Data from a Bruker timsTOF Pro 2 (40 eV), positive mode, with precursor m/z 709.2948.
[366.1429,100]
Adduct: [2M+Na]+
Formula: C18H21N3O4
Fragments: 366.1429 C18H21N3NaO4+
